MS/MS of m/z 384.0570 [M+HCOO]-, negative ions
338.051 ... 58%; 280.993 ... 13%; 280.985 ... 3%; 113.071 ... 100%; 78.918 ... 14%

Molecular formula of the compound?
C14H18BrN3O2
Formula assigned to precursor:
C15H19BrN3O4-
Determine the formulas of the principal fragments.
338.051 C14H17BrN3O2-; 280.993 C11H10BrN2O2-; 113.071 C5H9N2O-; 78.918 Br-
Detected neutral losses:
CH2O2 (formic acid from the adduct) to 338.051
Which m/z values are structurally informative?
78.918 = bromide
Common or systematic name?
2-({[(2-bromo-3-methylphenyl)methyl]carbamoyl}amino)-N-(prop-2-en-1-yl)acetamide
Structure, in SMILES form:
C=CCNC(=O)CNC(=O)NCc1cccc(C)c1Br
Instrument:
Bruker timsTOF Pro 2
CE:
20/40/60 eV combined
Collision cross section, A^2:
193.6
